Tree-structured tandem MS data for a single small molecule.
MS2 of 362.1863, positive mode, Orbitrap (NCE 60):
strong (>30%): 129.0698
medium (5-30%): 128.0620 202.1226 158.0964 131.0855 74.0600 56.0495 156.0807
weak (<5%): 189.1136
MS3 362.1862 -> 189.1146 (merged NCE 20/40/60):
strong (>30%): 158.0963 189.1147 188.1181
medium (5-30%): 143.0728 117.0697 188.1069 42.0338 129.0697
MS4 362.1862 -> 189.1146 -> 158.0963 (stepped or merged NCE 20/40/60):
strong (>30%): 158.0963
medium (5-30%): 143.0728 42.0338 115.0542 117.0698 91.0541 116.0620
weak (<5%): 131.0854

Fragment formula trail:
C22H24N3O2+ -(C10H9N2O)-> C12H15NO+ -(CH3O)-> C11H12N+
Precursor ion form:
[M+H]+
Which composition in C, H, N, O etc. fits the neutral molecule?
C22H23N3O2
Tentative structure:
Cc1ccccc1-c1noc(CN2CCOC3(CCc4ccccc43)C2)n1
Compound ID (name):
4'-{[3-(2-methylphenyl)-1,2,4-oxadiazol-5-yl]methyl}-2,3-dihydrospiro[indene-1,2'-morpholine]
